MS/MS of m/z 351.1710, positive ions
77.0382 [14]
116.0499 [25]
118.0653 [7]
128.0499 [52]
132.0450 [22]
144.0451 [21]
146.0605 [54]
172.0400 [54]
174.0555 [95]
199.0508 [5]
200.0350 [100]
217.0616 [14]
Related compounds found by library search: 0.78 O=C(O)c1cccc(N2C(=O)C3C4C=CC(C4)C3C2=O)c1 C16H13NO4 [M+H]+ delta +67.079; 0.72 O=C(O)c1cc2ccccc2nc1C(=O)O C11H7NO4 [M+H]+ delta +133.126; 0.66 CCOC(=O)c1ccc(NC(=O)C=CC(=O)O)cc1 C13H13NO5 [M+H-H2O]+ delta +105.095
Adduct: [M+H-H2O]+
Neutral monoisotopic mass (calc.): 368.1736
Empirical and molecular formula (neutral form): C21H24N2O4
Annotate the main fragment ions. 200.0350 C11H6NO3+; 174.0555 C10H8NO2+; 172.0400 C10H6NO2+; 146.0605 C9H8NO+; 128.0499 C9H6N+
What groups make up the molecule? carboxylic acid, amide, benzene ring
Can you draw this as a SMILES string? O=C(NC1CCCC1)c1ccc(NC(=O)C2C3C=CC(C3)C2C(=O)O)cc1
MS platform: Bruker timsTOF Pro 2
CE: 60 eV
CCS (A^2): 193.7
